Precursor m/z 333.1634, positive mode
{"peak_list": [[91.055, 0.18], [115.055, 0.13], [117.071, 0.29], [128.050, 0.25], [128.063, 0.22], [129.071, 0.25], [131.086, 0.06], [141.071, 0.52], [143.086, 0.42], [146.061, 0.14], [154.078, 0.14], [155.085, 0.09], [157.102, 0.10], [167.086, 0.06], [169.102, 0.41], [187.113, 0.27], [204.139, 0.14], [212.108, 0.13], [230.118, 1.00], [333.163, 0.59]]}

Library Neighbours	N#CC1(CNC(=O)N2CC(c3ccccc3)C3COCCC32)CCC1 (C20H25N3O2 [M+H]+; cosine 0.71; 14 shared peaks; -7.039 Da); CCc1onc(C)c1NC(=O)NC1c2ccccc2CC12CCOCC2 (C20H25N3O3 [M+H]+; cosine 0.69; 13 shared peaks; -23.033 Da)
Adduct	[M+H]+
Formula	C18H24N2O2S
Precursor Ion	C18H25N2O2S+
Name	3-phenyl-N-(thiolan-3-yl)-octahydropyrano[4,3-b]pyrrole-1-carboxamide
Smiles	O=C(NC1CCSC1)N1CC(c2ccccc2)C2COCCC21
Instrument	Bruker timsTOF Pro 2
Collision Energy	20/40/60 eV combined
Ccs	183.7
